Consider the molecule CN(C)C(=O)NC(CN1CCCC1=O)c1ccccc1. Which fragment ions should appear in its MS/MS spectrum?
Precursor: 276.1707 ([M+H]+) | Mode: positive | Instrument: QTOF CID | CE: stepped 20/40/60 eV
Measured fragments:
+++ [above 30% of base peak]: 188.108 [C12H14NO+] | ++ [5-30%]: 231.114 [C13H15N2O2+],170.097 [C12H12N+],120.081 [C8H10N+] | + [below 5%]: 160.112 [C11H14N+],132.081 [C9H10N+],105.070 [C8H9+],103.054 [C8H7+],91.054 [C7H7+]
Ion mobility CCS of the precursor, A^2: 163.2
